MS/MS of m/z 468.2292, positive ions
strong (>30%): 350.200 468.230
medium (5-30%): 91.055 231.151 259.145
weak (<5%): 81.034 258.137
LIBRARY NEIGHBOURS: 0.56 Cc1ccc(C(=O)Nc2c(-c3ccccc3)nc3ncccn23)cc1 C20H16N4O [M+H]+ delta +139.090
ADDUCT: [M+H]+
FORMULA: C29H29N3O3
FRAGMENTS: 350.200 C22H26N2O2+, 259.145 C15H19N2O2+, 91.055 C7H7+
SMILES: c1(COc2ccc(C#N)cc2)ccc(C(=O)N2CC3CCC2C2CN(Cc4ccccc4)CC32)o1
NAME: 4-[(5-{4-benzyl-4,8-diazatricyclo[5.2.2.0,2,6]undecane-8-carbonyl}furan-2-yl)methoxy]benzonitrile
INSTRUMENT: Bruker timsTOF Pro 2
COLLISION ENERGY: 20/40/60 eV combined
CCS: 207.2
